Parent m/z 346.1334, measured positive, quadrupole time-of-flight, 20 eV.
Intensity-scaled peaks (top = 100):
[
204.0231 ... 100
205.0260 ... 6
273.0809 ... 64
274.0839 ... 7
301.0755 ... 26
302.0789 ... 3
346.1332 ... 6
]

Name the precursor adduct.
[M+H]+
Q: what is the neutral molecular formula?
C16H19N5O2S
Inferred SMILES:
C1CCN(C(=O)c2sc(-c3ncccn3)nc2C)C1C(=O)N(C)C
